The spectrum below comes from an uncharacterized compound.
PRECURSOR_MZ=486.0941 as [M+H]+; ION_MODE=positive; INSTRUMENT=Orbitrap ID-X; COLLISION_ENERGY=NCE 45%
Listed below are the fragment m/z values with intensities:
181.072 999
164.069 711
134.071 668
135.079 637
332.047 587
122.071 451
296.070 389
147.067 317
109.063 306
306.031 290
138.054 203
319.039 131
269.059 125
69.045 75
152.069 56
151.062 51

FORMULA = C20H17Cl2N9O2
GROUPS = nitro; benzene ring; pyridine; imidazole; pyrimidine; aryl chloride
SMILES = Nc1nc(NCCNc2ncc(-n3ccnc3)c(-c3ccc(Cl)cc3Cl)n2)ccc1[N+](=O)[O-]
